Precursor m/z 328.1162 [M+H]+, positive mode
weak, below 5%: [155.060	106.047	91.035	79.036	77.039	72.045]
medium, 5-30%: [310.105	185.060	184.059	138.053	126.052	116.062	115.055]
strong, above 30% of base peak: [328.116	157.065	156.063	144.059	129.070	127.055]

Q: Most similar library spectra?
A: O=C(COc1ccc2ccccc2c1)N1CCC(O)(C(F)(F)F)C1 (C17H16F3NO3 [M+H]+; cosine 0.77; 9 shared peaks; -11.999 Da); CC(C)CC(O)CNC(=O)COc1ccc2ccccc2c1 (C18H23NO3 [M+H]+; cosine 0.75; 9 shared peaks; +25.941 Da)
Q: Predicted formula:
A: C16H16F3NO3
Q: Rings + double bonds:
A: 8
Q: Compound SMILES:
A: c1cccc2ccc(OCC(=O)NCC(C)(O)C(F)(F)F)cc12
Q: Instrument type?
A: Bruker timsTOF Pro 2
Q: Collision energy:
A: stepped 20/40/60 eV
Q: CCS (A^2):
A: 174.8
